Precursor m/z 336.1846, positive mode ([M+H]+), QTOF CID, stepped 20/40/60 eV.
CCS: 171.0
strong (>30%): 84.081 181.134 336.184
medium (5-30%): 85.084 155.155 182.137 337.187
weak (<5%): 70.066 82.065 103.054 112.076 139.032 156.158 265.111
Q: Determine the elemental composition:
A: C18H26ClN3O
Q: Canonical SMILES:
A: O=C(NCCc1cccc(Cl)c1)N1CCC(CN2CCCC2)C1
Q: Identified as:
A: N-[2-(3-chlorophenyl)ethyl]-3-[(pyrrolidin-1-yl)methyl]pyrrolidine-1-carboxamide
